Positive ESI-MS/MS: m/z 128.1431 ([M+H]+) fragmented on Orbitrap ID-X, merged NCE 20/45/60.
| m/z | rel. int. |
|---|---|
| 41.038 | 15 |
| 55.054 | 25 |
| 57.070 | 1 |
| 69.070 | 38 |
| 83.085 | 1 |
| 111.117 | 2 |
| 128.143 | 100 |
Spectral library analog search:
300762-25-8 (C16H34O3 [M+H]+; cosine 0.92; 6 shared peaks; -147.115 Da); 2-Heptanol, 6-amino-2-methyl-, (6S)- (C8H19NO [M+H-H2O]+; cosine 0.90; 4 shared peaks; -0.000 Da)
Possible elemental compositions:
C8H17N (-2.2 ppm)
What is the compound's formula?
C8H17N
Interpreted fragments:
69.070 C5H9+, 55.054 C4H7+, 41.038 C3H5+
Q: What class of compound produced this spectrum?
Alkaloids and derivatives
Candidate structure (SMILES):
CCCC1CCCCN1
Q: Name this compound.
(S)-2-Propylpiperidine
Producer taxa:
Conium maculatum, Aloe viguieri, among others
